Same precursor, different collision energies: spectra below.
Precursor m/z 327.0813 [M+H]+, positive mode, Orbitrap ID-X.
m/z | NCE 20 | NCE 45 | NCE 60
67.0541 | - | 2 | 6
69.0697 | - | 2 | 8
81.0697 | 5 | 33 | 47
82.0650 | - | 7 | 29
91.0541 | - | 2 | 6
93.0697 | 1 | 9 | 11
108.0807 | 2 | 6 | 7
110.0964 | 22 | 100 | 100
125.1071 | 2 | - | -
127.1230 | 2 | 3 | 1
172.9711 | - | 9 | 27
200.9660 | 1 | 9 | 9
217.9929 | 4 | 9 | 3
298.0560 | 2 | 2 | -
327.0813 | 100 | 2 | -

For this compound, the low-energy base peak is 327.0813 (C13H20BrN4O+) and the high-energy base peak is 110.0964 (C7H12N+).
{"fragments": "172.9711 C5H6BrN2+, 110.0964 C7H12N+, 93.0697 C7H9+, 82.0650 C5H8N+, 81.0697 C6H9+", "formula": "C13H19BrN4O", "smiles": "Cn1ncc(Br)c1CC(=O)NC12CCCC1NCC2"}
